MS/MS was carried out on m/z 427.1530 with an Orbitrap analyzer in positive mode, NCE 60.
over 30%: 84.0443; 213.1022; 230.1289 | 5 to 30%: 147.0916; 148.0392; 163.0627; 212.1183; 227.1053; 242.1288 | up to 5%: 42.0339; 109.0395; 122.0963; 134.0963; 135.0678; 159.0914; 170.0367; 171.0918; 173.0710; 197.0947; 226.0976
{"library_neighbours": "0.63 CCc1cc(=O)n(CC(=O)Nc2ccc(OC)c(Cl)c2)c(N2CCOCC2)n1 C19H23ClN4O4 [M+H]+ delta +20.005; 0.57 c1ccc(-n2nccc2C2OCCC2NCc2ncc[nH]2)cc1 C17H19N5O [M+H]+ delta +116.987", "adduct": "[M+H]+", "formula": "C22H23ClN4O3", "smiles": "COc1ccc(NC(=O)Cn2c(Nc3cc(C)cc(C)c3)nc(C)cc2=O)cc1Cl"}
